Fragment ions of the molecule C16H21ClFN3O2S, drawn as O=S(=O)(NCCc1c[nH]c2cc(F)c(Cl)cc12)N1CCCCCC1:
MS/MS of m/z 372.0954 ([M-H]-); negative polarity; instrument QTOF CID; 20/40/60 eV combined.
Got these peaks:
63.963 2 O2S-
64.971 5 HO2S-
77.966 5 NO2S-
78.974 27
79.981 6 H2NO2S-
91.982 21 CH2NO2S-
94.992 5 H3N2O2S-
177.071 100
182.018 5 C9H6ClFN-
209.029 36 C10H7ClFN2-
272.991 40 C10H7ClFN2O2S-
372.096 32 C16H20ClFN3O2S-
Ion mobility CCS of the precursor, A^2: 174.6
